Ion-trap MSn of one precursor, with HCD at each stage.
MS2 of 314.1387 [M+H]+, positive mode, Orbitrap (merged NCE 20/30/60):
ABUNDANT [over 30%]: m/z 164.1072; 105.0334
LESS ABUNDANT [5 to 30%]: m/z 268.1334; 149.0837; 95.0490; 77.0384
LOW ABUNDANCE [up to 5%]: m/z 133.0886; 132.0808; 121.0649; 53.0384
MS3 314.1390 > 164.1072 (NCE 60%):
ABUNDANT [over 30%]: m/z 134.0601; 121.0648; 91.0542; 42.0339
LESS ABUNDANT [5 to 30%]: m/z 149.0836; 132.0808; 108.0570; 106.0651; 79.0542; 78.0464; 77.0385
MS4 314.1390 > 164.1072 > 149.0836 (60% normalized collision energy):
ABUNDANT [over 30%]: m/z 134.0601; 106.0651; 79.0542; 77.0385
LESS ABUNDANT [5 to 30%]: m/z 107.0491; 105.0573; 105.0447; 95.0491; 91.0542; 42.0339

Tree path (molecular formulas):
C18H20NO4+ -(C8H6O3)-> C10H14NO+ -(CH3)-> C9H11NO+
Q: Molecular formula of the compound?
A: C18H19NO4
Q: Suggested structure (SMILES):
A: COc1ccccc1CC(C(=O)O)N(C)C(=O)c1ccccc1
